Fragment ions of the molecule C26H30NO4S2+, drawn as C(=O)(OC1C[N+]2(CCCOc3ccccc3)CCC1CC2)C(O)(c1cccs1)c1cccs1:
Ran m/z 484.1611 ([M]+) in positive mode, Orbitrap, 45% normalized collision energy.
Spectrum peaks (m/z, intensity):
HIGH: [262.181 [C16H24NO2+]]
MID: [107.049 [C7H7O+] / 124.112 [C8H14N+] / 135.081 [C9H11O+] / 140.107 [C8H14NO+] / 216.139 [C14H18NO+]]
LOW: [96.081 [C6H10N+] / 152.144 [C10H18N+] / 194.994 [C9H7OS2+] / 244.170 [C16H22NO+]]
